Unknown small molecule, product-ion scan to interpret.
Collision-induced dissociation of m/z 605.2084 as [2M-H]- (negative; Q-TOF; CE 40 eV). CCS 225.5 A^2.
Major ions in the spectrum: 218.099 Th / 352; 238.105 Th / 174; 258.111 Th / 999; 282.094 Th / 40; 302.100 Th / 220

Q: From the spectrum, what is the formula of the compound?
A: C14H16F3NO3
Q: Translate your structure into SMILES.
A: CC(C)(CC(F)(F)F)C(=O)Nc1cccc(CC(=O)O)c1
Q: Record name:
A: 2-[3-(4,4,4-trifluoro-2,2-dimethylbutanamido)phenyl]acetic acid
